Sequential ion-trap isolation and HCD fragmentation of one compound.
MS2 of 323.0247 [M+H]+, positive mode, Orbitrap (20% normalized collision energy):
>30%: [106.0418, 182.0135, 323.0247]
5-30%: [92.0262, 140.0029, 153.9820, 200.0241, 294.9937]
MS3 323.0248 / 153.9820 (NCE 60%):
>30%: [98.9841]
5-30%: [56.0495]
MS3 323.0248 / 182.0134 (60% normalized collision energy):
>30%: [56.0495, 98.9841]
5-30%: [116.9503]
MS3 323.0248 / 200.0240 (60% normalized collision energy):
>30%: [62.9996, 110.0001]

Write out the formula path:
C9H19Cl3N2O2P+, minus C6H13Cl2N gives C3H6ClNO2P+
Molecular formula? C9H18Cl3N2O2P
Structural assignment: O=P1(N(CCCl)CCCl)OCCCN1CCCl
Name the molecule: Trofosfamide
